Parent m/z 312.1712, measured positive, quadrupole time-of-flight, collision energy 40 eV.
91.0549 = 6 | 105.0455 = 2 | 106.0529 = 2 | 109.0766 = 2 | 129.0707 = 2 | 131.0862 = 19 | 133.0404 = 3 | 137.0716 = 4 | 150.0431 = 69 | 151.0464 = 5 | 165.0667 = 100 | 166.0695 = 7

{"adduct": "[M+H]+", "formula": "C18H21N3O2", "name": "N-(2-methoxy-5-methylpyridin-3-yl)-2-phenylpyrrolidine-1-carboxamide", "smiles": "O(C)c1ncc(C)cc1NC(=O)N1CCCC1c1ccccc1"}
